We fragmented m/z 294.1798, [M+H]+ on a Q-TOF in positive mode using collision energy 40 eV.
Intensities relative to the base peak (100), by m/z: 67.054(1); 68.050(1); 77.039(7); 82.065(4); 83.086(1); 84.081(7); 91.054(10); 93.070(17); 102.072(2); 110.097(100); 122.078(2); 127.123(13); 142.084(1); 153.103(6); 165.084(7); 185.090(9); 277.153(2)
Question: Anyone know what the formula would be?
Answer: C13H22F3N3O
Question: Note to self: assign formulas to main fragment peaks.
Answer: 127.123 C7H15N2+; 110.097 C7H12N+; 93.070 C7H9+
Question: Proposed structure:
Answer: CC(C)C(NC(=O)NC1CC2CCC(C1)N2)C(F)(F)F
Question: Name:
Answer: 1-{8-azabicyclo[3.2.1]octan-3-yl}-3-[(2S)-1,1,1-trifluoro-3-methylbutan-2-yl]urea
